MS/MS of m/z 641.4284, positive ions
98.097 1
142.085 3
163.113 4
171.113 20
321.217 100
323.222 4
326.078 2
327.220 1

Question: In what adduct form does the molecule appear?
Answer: [2M+H]+
Question: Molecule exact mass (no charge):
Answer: 320.2100
Question: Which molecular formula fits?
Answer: C18H28N2O3
Question: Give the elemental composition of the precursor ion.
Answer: C36H57N4O6+
Question: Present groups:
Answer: alcohol, urea, benzene ring, piperidine
Question: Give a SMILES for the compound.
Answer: CCCOc1ccc(CNC(=O)N2CCCC(CO)C2)c(C)c1
Question: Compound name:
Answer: 3-(hydroxymethyl)-N-[(2-methyl-4-propoxyphenyl)methyl]piperidine-1-carboxamide
Question: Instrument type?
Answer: Bruker timsTOF Pro 2
Question: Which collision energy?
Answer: 20 eV
Question: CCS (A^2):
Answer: 262.4
